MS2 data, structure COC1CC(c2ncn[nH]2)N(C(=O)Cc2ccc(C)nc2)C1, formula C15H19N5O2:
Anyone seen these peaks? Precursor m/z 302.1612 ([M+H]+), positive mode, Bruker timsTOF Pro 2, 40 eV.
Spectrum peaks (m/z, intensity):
134.0600 -> 1.00 (C8H8NO+)
106.0650 -> 0.53 (C7H8N+)
120.0555 -> 0.28 (C6H6N3+)
70.0399 -> 0.27 (C2H4N3+)
100.0755 -> 0.27 (C5H10NO+)
68.0495 -> 0.19 (C4H6N+)
169.1087 -> 0.17 (C7H13N4O+)
137.0818 -> 0.16 (C6H9N4+)
79.0540 -> 0.07
77.0384 -> 0.06 (C6H5+)
96.0560 -> 0.05 (C4H6N3+)
74.0600 -> 0.04 (C3H8NO+)
Collision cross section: 175.7
